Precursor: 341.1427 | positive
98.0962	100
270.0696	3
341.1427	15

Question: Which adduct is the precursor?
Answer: [M+H]+
Question: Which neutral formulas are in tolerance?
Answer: C16H22FN2O3P (+0.6 ppm), C18H20N4OS (-1.1 ppm), C13H23F2N2O4P (-2.7 ppm), C20H21ClN2O (+3.5 ppm); 29 CHNOPSFCl formulas within 5 ppm
Question: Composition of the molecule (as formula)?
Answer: C18H20N4OS
Question: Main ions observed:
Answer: 98.0962 C6H12N+
Question: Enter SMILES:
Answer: c1ccc(-n2c(SCCN3CCCC3)nnc2-c2ccco2)cc1
Question: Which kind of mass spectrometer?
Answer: Orbitrap ID-X
Question: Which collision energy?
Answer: 20% (normalized)
